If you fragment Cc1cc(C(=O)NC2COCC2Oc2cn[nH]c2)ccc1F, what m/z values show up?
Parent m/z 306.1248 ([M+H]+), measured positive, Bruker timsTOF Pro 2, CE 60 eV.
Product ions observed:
>30%: 109.045; 137.042
5-30%: 83.030
<5%: 89.039
CCS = 166.4
